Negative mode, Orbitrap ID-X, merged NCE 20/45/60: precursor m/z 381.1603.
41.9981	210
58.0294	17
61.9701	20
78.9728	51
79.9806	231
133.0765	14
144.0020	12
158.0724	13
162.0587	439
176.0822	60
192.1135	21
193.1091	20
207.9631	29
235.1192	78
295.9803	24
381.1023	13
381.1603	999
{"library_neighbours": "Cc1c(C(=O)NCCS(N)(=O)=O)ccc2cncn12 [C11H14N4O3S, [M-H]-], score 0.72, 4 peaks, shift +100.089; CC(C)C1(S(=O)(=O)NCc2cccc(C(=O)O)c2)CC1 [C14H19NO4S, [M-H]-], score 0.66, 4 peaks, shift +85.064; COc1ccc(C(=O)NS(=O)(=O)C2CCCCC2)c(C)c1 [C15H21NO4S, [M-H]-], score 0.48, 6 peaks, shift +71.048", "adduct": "[M-H]-", "neutral_mass": "382.1675", "candidate_formulas": "C17H26N4O4S (+0.3 ppm), C20H23ClN6 (+0.8 ppm), C17H23F5N2O2 (-1.0 ppm), C17H24ClFN6O (-2.2 ppm), C10H23FN10O3S (+4.3 ppm); 46 CHNOPSFCl formulas within 5 ppm", "formula": "C17H26N4O4S", "diagnostic_ions": "41.9981 = cyanate", "smiles": "CC(=O)NCC1CCn2ncc(C(=O)NS(=O)(=O)C3CCCCC3)c2C1"}
